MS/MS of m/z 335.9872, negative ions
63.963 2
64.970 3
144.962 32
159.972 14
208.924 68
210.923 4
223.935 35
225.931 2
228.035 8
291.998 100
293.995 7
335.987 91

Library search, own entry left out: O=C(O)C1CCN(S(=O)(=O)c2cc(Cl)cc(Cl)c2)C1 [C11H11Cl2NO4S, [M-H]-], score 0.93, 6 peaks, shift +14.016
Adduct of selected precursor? [M-H]-
Neutral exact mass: 336.9942
Molecular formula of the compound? C12H13Cl2NO4S
What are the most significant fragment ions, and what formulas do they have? 291.998 C11H12Cl2NO2S-, 223.935 C6H4Cl2NO2S-, 208.924 C6H3Cl2O2S-
Losses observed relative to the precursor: CO2 (carbon dioxide) to 291.998
Total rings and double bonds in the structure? 6
Can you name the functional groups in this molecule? carboxylic acid; sulfonamide; benzene ring; piperidine; aryl chloride
What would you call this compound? 1-(3,5-dichlorobenzenesulfonyl)piperidine-4-carboxylic acid
SMILES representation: S(=O)(=O)(c1cc(Cl)cc(Cl)c1)N1CCC(C(=O)O)CC1
MS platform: Bruker timsTOF Pro 2
CE: 20/40/60 eV combined
Collision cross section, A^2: 174.7
